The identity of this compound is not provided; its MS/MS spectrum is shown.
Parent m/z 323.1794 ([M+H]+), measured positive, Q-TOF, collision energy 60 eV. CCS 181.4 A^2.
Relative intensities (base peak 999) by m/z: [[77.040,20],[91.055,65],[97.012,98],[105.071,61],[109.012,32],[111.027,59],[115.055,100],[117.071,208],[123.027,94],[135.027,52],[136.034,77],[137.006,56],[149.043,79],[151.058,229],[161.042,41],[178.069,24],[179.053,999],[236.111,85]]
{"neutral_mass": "322.1715", "precursor_ion": "C17H27N2O2S+", "fragments": "236.111 C13H18NOS+, 179.053 C10H11OS+, 151.058 C9H11S+, 149.043 C9H9S+, 136.034 C8H8S+, 123.027 C7H7S+, 111.027 C6H7S+, 97.012 C5H5S+", "neutral_losses": "C4H9NO (morpholine) to 236.111", "formula": "C17H26N2O2S", "rdbe": "6", "groups": "amide; tertiary amine; morpholine; thiophene", "smiles": "CC1CCc2c(C(=O)NC(C)CN3CCOCC3)csc2C1"}
